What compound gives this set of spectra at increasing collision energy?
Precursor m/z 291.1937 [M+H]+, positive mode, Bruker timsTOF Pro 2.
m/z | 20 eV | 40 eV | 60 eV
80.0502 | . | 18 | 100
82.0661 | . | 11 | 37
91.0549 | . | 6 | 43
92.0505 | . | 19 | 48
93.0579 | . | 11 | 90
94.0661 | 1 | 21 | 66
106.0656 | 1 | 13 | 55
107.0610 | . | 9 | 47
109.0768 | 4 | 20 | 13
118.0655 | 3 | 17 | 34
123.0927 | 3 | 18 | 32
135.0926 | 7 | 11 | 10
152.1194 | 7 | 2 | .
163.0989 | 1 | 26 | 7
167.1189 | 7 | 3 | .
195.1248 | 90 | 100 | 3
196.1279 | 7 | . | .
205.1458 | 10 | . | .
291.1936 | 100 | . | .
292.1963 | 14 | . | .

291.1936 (C14H23N6O+) rules the low-energy spectrum, and 80.0502 (C5H6N+) rules the high-energy one.
fragments	195.1248 C9H15N4O+; 163.0989 C8H11N4+; 135.0926 C8H11N2+; 123.0927 C7H11N2+; 109.0768 C6H9N2+; 107.0610 C6H7N2+; 106.0656 C7H8N+; 94.0661 C6H8N+
formula	C14H22N6O
smiles	COC1CN(CCn2nc(C)cc2C)CC1c1c[nH]nn1
